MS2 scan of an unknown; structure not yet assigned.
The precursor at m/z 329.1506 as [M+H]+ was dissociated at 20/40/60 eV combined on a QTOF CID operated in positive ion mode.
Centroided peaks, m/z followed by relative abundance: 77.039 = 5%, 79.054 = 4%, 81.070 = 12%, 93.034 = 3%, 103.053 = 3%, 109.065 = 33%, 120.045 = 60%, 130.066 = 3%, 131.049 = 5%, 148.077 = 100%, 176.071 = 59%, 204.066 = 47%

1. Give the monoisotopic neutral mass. 328.1423
2. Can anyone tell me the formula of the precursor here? C18H21N2O4+
3. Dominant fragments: 176.071 C10H10NO2+, 148.077 C9H10NO+, 120.045 C7H6NO+
4. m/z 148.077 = C9H10NO+
5. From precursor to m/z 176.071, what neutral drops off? C8H11NO2
6. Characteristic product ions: 77.039 = phenyl
7. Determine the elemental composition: C18H20N2O4
8. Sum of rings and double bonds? 10
9. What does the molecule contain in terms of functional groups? amide, lactam, benzene ring, furan
10. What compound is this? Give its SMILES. C(C)(Cc1ccco1)NC(=O)CN1C(=O)C(C)Oc2ccccc21
